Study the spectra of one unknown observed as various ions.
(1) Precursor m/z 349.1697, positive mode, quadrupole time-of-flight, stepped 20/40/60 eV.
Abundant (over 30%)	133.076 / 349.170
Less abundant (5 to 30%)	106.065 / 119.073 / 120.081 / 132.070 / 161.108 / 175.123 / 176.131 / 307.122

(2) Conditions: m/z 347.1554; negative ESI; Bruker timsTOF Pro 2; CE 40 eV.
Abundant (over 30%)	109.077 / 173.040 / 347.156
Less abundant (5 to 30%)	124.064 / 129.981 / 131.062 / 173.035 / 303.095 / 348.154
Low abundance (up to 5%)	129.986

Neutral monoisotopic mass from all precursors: 348.1624 from 349.1697 as [M+H]+, 348.1627 from 347.1554 as [M-H]-.
Which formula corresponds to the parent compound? C17H24N4O2S. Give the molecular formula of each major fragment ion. from the [M-H]- precursor, 303.095 C14H15N4O2S-; 131.062 C8H7N2-; 109.077 C6H9N2-. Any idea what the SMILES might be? S(=O)(=O)(Nc1cccc2c1CN(C(C)C)C2)c1cn(C(C)C)cn1.
